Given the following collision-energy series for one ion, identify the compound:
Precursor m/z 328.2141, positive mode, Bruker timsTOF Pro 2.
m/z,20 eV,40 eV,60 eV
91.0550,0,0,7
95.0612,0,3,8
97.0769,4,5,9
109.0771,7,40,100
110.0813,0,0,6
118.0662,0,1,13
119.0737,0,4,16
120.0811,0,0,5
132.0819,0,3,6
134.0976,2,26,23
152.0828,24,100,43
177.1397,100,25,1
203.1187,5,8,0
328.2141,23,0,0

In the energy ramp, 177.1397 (C11H17N2+) starts as the base peak and 109.0771 (C6H9N2+) ends as it.
Give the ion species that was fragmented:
[M+H]+
Annotate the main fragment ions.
177.1397 C11H17N2+; 152.0828 C7H10N3O+; 134.0976 C9H12N+; 119.0737 C8H9N+; 118.0662 C8H8N+; 109.0771 C6H9N2+
Anyone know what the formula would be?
C18H25N5O
Tentative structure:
N1(c2ccccc2C)CCN(C(=O)NCc2cc(C)nn2C)CC1
